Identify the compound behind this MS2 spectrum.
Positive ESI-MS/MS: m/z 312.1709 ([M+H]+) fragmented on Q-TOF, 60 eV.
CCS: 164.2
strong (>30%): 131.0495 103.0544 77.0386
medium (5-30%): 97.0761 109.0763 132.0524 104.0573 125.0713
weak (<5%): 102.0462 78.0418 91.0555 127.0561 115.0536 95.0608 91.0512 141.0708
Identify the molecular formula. C18H21N3O2. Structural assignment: n1cc(C2OCCC2NCc2coc3ccccc23)c(C)n1C.
